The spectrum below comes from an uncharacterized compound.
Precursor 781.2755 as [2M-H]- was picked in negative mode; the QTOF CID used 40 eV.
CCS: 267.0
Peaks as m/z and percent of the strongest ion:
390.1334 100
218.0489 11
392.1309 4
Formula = C18H22ClN5O3
Smiles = CN(C)CCN(CC(=O)O)C(=O)c1nc(C2CC2)n(-c2ccccc2Cl)n1
Name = 2-{1-[1-(2-chlorophenyl)-5-cyclopropyl-1H-1,2,4-triazol-3-yl]-N-[2-(dimethylamino)ethyl]formamido}acetic acid
